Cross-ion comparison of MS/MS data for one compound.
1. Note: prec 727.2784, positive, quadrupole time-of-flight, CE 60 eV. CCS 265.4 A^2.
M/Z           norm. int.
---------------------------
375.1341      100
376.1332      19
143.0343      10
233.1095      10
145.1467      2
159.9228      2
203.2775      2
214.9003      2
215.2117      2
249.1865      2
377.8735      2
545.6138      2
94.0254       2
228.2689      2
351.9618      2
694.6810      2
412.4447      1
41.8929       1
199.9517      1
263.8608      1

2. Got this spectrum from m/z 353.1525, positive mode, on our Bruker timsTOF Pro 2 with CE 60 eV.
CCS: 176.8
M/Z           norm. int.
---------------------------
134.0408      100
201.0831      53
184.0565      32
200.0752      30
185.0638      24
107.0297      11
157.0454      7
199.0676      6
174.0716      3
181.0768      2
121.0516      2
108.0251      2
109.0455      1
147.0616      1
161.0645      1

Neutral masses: 352.1446 from 727.2784 as [2M+Na]+, 352.1452 from 353.1525 as [M+H]+.
1. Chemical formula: C18H17FN6O
2. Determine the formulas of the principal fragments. from the [M+H]+ precursor, 201.0831 C12H10FN2+, 200.0752 C12H9FN2+, 185.0638 C12H8FN+, 184.0565 C12H7FN+, 134.0408 C8H5FN+
3. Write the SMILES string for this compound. COC1CC(c2nnc3cnccn23)N(Cc2cc(F)ccc2C#N)C1
